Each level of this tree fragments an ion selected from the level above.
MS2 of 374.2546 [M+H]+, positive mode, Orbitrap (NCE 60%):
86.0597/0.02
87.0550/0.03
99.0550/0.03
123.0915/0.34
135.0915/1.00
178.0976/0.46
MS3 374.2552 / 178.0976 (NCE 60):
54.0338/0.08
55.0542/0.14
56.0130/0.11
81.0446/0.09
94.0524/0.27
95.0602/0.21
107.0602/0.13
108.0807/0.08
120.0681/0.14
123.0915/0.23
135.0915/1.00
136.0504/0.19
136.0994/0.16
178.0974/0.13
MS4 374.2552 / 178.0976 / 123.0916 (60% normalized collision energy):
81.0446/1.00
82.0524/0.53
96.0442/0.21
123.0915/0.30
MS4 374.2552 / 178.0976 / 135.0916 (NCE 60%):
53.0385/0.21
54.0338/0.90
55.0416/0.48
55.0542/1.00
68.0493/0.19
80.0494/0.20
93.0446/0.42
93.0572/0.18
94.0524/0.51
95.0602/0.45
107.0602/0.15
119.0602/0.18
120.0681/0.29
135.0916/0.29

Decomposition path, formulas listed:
C20H32N5O2+, minus C11H20N2O gives C9H12N3O+, minus C2HNO gives C7H11N2+
C20H32N5O2+, minus C11H20N2O gives C9H12N3O+, minus CHNO gives C8H11N2+
Give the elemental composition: C20H31N5O2. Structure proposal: CC(=O)N1CCN(C(=O)NCc2cnc3n2CCCC3)CC12CCCCC2.
